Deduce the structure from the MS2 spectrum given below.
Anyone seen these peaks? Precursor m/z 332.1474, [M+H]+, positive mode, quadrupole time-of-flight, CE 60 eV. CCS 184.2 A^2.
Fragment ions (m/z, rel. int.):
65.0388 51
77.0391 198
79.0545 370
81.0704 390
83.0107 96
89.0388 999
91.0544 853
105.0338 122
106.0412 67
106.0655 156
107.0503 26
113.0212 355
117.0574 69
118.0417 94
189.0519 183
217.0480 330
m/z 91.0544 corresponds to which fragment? C7H7+. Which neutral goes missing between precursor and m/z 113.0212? C13H17NO2. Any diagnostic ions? 105.0338 = benzoyl; 91.0544 = benzyl/tropylium; 77.0391 = phenyl. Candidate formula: C16H20F3NO3. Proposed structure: O=C(NC1CCC(O)CC1)c1ccc(COCC(F)(F)F)cc1.
